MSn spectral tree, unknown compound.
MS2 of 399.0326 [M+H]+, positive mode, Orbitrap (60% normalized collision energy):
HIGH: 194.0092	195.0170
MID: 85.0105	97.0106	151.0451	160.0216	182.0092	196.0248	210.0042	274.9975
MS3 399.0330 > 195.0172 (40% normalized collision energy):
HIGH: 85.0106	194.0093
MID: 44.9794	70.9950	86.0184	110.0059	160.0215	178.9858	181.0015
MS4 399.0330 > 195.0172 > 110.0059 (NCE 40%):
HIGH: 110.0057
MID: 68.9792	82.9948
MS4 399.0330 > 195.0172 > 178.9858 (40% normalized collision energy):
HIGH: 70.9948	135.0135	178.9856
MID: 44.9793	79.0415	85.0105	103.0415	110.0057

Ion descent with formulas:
C16H19N2O2S4+ -(C7H10NO2S2)-> C9H9NS2+ -(C4H5S)-> C5H4NS+
C16H19N2O2S4+ -(C7H10NO2S2)-> C9H9NS2+ -(CH4)-> C8H5NS2+
Q: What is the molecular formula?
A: C16H18N2O2S4
Q: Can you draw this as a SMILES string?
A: CCc1csc(-c2ccc(S(=O)(=O)NC(CC)c3cccs3)s2)n1
Q: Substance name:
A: 5-(4-ETHYL-1,3-THIAZOL-2-YL)-N-[1-(THIOPHEN-2-YL)PROPYL]THIOPHENE-2-SULFONAMIDE
